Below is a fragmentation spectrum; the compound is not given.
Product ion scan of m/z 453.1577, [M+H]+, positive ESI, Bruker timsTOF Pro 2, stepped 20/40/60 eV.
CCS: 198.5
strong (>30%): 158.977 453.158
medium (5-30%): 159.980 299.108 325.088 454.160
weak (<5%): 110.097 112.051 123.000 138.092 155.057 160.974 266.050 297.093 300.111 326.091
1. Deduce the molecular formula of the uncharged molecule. C20H26Cl2N6O2
2. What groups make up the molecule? tertiary amine; urea; benzene ring; piperidine; pyrrolidine; aryl chloride
3. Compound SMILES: Cn1c(CNC(=O)N2CCCC3(CCN(Cc4ccc(Cl)c(Cl)c4)C3)C2)n[nH]c1=O
